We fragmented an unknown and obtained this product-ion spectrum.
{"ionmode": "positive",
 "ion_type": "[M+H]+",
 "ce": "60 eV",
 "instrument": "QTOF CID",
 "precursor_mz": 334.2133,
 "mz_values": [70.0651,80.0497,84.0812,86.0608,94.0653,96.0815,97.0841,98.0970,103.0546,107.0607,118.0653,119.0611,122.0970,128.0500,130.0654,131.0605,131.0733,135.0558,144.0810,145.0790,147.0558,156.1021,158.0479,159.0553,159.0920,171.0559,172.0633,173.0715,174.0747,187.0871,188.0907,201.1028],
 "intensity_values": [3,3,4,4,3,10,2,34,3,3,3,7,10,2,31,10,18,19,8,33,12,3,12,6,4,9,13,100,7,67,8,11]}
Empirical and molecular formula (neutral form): C18H27N3O3. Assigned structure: CC(C)OCC(O)CN1CCC(n2c(=O)[nH]c3ccccc32)CC1.
